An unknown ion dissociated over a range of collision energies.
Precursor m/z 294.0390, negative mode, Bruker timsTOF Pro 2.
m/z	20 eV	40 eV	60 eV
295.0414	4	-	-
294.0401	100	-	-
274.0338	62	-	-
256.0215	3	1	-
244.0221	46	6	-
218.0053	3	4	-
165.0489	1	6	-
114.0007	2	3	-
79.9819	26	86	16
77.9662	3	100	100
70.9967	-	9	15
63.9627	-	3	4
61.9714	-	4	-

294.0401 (C9H13FN3O3S2-) rules the low-energy spectrum, and 77.9662 (NO2S-) rules the high-energy one.
adduct	[M-H]-
formula	C9H14FN3O3S2
smiles	C(O)C1CC(F)CN1c1nc(C)c(S(N)(=O)=O)s1
